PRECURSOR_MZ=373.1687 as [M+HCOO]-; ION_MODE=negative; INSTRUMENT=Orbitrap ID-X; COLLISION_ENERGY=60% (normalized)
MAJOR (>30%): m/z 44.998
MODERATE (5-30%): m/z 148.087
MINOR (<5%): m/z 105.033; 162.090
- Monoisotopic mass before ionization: 328.1699
- Identify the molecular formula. C18H21FN4O
- Tentative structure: O=C(NCc1ccc(F)cc1)N1C2CCC1CC(n1cccn1)C2
